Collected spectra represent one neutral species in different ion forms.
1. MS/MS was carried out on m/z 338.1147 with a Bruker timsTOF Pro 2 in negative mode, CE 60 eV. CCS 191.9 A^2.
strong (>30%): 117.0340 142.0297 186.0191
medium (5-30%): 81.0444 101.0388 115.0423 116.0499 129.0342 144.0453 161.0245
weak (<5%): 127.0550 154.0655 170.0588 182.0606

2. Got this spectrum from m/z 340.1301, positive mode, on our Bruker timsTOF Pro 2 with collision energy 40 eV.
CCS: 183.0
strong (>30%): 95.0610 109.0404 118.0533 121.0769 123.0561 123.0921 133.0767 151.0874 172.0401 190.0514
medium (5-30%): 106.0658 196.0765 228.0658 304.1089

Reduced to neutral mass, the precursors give 339.1220 from 338.1147 as [M-H]-, 339.1228 from 340.1301 as [M+H]+.
{"formula": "C18H17N3O4", "fragments": "from the [M+H]+ precursor, 172.0401 C10H6NO2+; 151.0874 C8H11N2O+; 133.0767 C8H9N2+; 123.0561 C6H7N2O+; 95.0610 C5H7N2+", "smiles": "Cn1nccc1C1OCCC1NC(=O)c1coc(=O)c2ccccc12"}
